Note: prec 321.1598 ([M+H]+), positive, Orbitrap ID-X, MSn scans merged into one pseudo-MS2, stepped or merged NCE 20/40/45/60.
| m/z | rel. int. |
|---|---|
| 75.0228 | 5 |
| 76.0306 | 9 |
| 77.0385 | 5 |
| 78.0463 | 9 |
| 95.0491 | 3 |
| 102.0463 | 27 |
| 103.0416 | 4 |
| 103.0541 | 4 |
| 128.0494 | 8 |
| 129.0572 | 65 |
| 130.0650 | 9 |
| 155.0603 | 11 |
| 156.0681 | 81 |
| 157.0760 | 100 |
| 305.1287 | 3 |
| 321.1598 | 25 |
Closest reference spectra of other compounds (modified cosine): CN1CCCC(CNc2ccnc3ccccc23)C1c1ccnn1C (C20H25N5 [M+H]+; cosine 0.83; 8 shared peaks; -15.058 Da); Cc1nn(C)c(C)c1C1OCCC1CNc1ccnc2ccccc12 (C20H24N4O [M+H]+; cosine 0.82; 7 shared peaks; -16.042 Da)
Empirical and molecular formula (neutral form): C20H20N2O2
The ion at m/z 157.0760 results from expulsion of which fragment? C10H12O2
What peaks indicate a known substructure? 77.0385 = phenyl
Candidate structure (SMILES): COc1cc2c(cc1OC)CN(c1ccnc3ccccc13)CC2
